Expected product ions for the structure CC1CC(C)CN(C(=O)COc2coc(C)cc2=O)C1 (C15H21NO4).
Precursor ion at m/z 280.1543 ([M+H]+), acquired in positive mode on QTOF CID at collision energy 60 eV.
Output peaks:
- strong (> 30 %): 139.0394 [C7H7O3+]
- medium (5–30 %): 81.0341 [C5H5O+] 98.0969 [C6H12N+]
- weak (≤ 5 %): 71.0134 [C3H3O2+] 85.0288 [C4H5O2+] 109.0287 [C6H5O2+] 112.1123 [C7H14N+] 140.1075 [C8H14NO+]
